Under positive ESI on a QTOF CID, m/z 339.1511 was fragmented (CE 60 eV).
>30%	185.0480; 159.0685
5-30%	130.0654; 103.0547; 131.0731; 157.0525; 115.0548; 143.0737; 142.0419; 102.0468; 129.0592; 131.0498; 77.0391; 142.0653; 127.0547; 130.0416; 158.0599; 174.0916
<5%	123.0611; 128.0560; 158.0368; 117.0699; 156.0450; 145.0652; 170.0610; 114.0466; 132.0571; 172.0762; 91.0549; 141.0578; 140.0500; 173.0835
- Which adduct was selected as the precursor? [M+H]+
- So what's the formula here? C20H19FN2O2
- Suggested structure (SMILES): COc1ccccc1-c1c[nH]cc1C(=O)NCCc1cccc(F)c1
